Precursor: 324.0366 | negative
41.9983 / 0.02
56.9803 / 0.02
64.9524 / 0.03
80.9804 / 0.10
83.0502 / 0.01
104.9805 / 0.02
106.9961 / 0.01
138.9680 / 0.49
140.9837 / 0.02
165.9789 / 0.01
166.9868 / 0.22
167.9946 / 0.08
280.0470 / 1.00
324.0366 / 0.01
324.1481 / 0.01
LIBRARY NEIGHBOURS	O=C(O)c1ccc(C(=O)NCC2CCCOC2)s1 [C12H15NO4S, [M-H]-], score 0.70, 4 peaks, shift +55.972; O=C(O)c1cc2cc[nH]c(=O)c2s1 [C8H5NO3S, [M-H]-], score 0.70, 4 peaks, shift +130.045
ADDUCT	[M-H]-
FORMULA	C14H15NO4S2
FRAGMENTS	280.0470 C13H14NO2S2-; 167.9946 C7H6NS2-; 166.9868 C7H5NS2-; 138.9680 C6H3S2-
SMILES	O=C(O)c1sc2ccsc2c1CNC(=O)C1CCCCO1
INSTRUMENT	Orbitrap ID-X, MSn scans merged into one pseudo-MS2
COLLISION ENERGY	NCE 15/20/40/60 merged
